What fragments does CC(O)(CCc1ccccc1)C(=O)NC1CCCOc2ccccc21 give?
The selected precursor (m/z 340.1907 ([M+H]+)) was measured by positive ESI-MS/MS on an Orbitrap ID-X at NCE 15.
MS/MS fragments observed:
<mz>340.1903 194.1175 176.1071 166.1227 149.0961 147.0804 91.0543</mz>
<rel_int>8 48 17 7 13 100 4</rel_int>
